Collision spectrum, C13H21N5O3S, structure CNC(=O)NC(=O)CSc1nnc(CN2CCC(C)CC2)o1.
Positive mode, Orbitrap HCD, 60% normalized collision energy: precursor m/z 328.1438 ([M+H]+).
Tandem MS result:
abundant [above 30% of base peak]: 112.1124 [C7H14N+]
less abundant [5-30%]: 70.0652 [C4H8N+] 44.0496 [C2H6N+]
low abundance [below 5%]: 69.0699 [C5H9+]
